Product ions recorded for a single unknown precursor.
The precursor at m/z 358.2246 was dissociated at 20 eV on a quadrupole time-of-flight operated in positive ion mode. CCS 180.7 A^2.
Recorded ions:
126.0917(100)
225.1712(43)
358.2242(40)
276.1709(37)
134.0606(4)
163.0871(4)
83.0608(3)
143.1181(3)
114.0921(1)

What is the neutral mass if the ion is [M+H]+? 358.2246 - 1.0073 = 357.2173 Da.
29 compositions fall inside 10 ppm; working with C19H27N5O2 (+2.4 ppm; RDBE 9).
Major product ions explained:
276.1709 C15H22N3O2+, loss of C4H6N2
225.1712 C11H21N4O+, loss of C8H7NO
163.0871 C9H11N2O+, loss of C10H17N3O
134.0606 C8H8NO+, loss of C11H20N4O
126.0917 C7H12NO+, loss of C12H16N4O
Fragment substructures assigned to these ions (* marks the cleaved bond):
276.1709 *C1C(CNC(=O)Cc2ccncc2C)OCCN1CC
225.1712 *NCC1OCCN(CC)C1c1nccn1C
163.0871 *CNC(=O)Cc1ccncc1C
134.0606 *C(=O)Cc1ccncc1C
Hence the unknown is CCN1CCOC(CNC(=O)Cc2ccncc2C)C1c1nccn1C, corresponding to C19H27N5O2.
